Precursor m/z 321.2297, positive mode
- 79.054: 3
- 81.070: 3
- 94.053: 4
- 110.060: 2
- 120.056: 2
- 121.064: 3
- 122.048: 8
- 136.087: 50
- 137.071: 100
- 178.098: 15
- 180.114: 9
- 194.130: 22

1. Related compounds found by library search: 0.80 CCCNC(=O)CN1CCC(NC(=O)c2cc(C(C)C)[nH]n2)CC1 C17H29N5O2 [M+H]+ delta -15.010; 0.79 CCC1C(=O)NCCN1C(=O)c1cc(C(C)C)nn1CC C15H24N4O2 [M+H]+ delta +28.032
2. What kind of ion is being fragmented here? [M+H]+
3. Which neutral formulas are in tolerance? C14H29FN4O3 (+0.2 ppm), C16H33ClN2O2 (-2.0 ppm), C17H28N4O2 (+3.7 ppm), C12H29ClN8 (+6.4 ppm), C10H25FN10O (+8.6 ppm); 12 CHNOPSFCl formulas within 10 ppm
4. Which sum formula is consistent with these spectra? C17H28N4O2
5. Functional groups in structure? amide, tertiary amine, pyrazole
6. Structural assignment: CC(C)c1cc(C(=O)N2CCN(C)C3(CCOCC3)CC2)n[nH]1
7. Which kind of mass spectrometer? Bruker timsTOF Pro 2
8. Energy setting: 60 eV
